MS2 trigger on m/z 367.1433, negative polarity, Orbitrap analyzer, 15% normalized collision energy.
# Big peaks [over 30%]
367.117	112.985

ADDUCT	[M+Cl]-
FORMULA	C18H24N2O4
